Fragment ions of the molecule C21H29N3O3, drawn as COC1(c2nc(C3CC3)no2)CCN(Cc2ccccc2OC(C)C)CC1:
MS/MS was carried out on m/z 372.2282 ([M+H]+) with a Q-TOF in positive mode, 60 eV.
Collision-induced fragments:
s (> 30 %):
107.049 [C7H7O+]
m (5–30 %):
77.039 [C6H5+], 79.055 [C6H7+], 91.055 [C7H7+]
w (≤ 5 %):
121.065 [C8H9O+]
